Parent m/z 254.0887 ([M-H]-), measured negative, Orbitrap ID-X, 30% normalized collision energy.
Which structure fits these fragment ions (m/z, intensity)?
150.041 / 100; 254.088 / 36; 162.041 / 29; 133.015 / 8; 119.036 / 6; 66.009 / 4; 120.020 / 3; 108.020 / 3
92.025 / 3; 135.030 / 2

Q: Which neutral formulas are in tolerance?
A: C9H13N5O4 (-3.0 ppm), C9H16ClF2N3O (+3.8 ppm), C9H19ClFN3S (-4.9 ppm); 9 CHNOPSFCl formulas within 5 ppm
Q: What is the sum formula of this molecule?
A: C9H13N5O4
Q: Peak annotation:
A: 162.041 C6H4N5O-, 150.041 C5H4N5O-, 133.015 C5HN4O-
Q: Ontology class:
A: Purines and purine derivatives
Q: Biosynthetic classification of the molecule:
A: Alkaloids > Pseudoalkaloids
Q: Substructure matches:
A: alcohol; imidazole; pyrimidine
Q: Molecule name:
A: Ganciclovir
Q: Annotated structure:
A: Nc1nc(=O)c2ncn(COC(CO)CO)c2[nH]1
